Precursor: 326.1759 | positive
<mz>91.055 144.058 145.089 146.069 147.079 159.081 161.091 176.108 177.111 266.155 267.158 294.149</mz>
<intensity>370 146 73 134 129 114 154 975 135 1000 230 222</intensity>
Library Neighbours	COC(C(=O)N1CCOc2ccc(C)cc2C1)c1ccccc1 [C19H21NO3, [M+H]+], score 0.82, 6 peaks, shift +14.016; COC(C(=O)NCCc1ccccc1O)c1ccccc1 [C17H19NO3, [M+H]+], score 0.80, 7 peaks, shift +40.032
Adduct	[M+H]+
Neutral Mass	325.1678
Formula	C20H23NO3
Fragments	294.149 C19H20NO2+; 266.155 C18H20NO+; 176.108 C11H14NO+; 159.081 C11H11O+; 145.089 C10H11N+; 144.058 C10H8O+; 91.055 C7H7+
Diagnostic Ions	91.055 = benzyl/tropylium
Groups	amide, methoxy, benzene ring
Smiles	N1(C(=O)C(OC)c2ccccc2)CCc2ccc(OC)cc2CC1
Name	2-methoxy-1-(7-methoxy-2,3,4,5-tetrahydro-1H-3-benzazepin-3-yl)-2-phenylethan-1-one
Instrument	Bruker timsTOF Pro 2
Collision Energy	stepped 20/40/60 eV
Ccs	173.0
